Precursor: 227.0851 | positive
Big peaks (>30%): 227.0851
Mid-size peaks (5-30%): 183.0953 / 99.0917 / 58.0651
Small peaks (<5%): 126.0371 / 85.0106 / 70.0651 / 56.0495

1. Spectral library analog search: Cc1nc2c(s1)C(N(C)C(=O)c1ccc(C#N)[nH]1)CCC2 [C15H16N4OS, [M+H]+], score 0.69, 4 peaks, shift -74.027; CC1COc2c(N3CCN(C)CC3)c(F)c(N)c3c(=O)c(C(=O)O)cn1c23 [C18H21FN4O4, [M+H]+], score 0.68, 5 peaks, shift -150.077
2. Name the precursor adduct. [M+H]+
3. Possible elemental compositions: C8H8F2N6 (-0.1 ppm), C10H14N2O2S (+1.0 ppm), C9H16ClFO3 (+2.8 ppm), C8H16FO4P (+3.5 ppm), C5H15ClN6S (+4.8 ppm); 8 CHNOPSFCl formulas within 5 ppm
4. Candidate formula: C10H14N2O2S
5. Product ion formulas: 183.0953 C9H15N2S+, 99.0917 C5H11N2+, 58.0651 C3H8N+
6. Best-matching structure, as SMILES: CN1CCN(c2ccc(C(=O)O)s2)CC1
7. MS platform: Orbitrap ID-X
8. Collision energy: NCE 20%
